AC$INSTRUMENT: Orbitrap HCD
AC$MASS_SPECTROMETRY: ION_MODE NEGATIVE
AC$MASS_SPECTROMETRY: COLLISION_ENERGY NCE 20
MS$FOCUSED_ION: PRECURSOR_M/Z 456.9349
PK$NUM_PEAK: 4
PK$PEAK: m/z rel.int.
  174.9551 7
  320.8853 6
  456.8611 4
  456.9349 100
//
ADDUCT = [M-H]-
NEUTRAL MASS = 457.9436
FORMULA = C16H10O10S3
CLASS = Benzenoids / Pyrenes
NAME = 8-Hydroxypyrene-1,3,6-trisulfonic acid
SMILES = O=S(=O)(O)c1cc(O)c2ccc3c(S(=O)(=O)O)cc(S(=O)(=O)O)c4ccc1c2c34
